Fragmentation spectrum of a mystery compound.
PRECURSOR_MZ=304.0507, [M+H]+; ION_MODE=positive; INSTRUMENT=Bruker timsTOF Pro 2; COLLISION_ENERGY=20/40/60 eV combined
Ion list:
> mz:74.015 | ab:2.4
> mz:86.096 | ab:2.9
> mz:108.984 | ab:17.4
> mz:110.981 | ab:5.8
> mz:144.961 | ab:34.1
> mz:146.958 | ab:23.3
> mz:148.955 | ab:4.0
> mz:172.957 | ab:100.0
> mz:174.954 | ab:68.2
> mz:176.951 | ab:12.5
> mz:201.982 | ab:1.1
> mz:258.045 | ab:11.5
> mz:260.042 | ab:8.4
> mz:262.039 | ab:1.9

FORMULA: C13H15Cl2NO3
NAME: 2-[(2,4-dichlorophenyl)formamido]-4-methylpentanoic acid
SMILES: N(C(=O)c1ccc(Cl)cc1Cl)C(CC(C)C)C(=O)O
